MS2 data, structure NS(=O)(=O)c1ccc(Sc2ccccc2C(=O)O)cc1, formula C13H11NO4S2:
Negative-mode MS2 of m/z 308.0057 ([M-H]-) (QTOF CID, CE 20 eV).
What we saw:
# M/Z	rel_int
172.0076	100.0
264.0166	30.4
262.0019	29.6
200.0542	9.8
79.9813	8.0
185.0435	5.0
187.9842	3.0
77.9648	2.9
CCS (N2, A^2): 159.4
